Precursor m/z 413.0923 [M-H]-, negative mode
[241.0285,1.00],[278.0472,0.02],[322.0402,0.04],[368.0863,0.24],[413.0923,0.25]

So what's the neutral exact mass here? 414.0998. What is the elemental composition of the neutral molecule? C19H18N4O5S. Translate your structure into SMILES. CN(C)S(=O)(=O)c1ccc2c(c1)oc(=O)n2Cc1nc(Cc2ccccc2)no1. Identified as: 3-[(3-benzyl-1,2,4-oxadiazol-5-yl)methyl]-N,N-dimethyl-2-oxo-2,3-dihydro-1,3-benzoxazole-6-sulfonamide. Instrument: Bruker timsTOF Pro 2. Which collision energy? 20 eV. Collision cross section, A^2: 202.0.
